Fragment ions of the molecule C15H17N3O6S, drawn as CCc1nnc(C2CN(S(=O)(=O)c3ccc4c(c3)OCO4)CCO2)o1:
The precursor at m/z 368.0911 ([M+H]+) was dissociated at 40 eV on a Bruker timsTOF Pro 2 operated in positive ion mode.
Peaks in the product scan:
> 30 %: 184.9910 [C7H5O4S+], 121.0292 [C7H5O2+]. 5–30 %: 168.9958 [C7H5O3S+], 152.0828 [C7H10N3O+], 137.0240, 99.0561 [C4H7N2O+]. ≤ 5 %: 166.0981 [C8H12N3O+], 128.0588 [C5H8N2O2+], 125.0719 [C6H9N2O+], 113.0714 [C5H9N2O+], 84.0449 [C4H6NO+], 65.0389 [C5H5+].
